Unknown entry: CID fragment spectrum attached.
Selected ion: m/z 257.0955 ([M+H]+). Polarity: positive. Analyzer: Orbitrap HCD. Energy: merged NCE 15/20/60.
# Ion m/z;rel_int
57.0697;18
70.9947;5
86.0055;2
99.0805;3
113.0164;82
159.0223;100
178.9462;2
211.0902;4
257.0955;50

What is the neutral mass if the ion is [M+H]+? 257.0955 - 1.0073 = 256.0882 Da.
Formula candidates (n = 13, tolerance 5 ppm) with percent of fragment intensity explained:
C11H16N2O3S +0.2 ppm, 99%
C11H13F5O -1.7 ppm, 56%
C10H18ClFO4 +1.8 ppm, 95%
C9H18FO5P +2.5 ppm, 95%
C6H17ClN6OS +3.6 ppm, 59%
Checked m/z 86.0055 again - fits C3H4NS+ under C11H16N2O3S, nothing fits under C10H18ClFO4.
best_formula=C11H16N2O3S ppm_error=+0.2 rdbe=5
Proposed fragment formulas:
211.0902 C10H15N2OS+, loss of formic acid (or H2O + CO) (CH2O2)
159.0223 C5H7N2O2S+, loss of C6H10O
113.0164 C4H5N2S+, loss of C7H12O3
57.0697 C4H9+, loss of C7H8N2O3S; butyl cation
In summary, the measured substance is CC(C)(C)CC(=O)Nc1nc(CC(=O)O)cs1, of composition C11H16N2O3S.
